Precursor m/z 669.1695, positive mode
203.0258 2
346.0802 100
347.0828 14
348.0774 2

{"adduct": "[2M+Na]+", "formula": "C15H15F2N3OS", "instrument": "Bruker timsTOF Pro 2", "collision_energy": "stepped 20/40/60 eV", "ccs": "234.5"}
